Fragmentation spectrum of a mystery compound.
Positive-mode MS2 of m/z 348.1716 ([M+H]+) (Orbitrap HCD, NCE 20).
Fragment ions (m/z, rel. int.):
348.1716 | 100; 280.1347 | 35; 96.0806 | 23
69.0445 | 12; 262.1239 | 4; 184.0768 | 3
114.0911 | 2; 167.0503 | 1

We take [M+H]+, so the intact neutral weighs 348.1716 - 1.0073 = 347.1643 Da.
Got 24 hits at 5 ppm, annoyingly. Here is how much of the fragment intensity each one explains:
C18H22FN3O3 -0.6 ppm, 100%
C13H23ClFN7O +1.9 ppm, 100%
C12H23FN7O2P +2.4 ppm, 100%
Tie-break: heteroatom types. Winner C18H22FN3O3 (-0.6 ppm, RDBE 9); runner-up C13H23ClFN7O needs more element kinds.
Sub-formulas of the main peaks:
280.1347 C15H19FNO3+, loss of C3H4N2
262.1239 C15H17FNO2+, loss of C3H6N2O
184.0768 C9H11FNO2+, loss of C9H12N2O
96.0806 C6H10N+, loss of C12H13FN2O3
69.0445 C3H5N2+, loss of C15H18FNO3
Observed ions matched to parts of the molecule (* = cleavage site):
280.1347 *CC1CC(O)C(NC(=O)CCOc2ccccc2F)C1
262.1239 *CC1CC(*)C(NC(=O)CCOc2ccccc2F)C1
184.0768 *NC(=O)CCOc1ccccc1F
69.0445 *n1ccnc1
Annotated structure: rac-3-(2-fluorophenoxy)-N-[(1R,2R)-2-hydroxy-4-[(1H-imidazol-1-yl)methyl]cyclopentyl]propanamide (C18H22FN3O3), O=C(CCOc1ccccc1F)NC1CC(Cn2ccnc2)CC1O
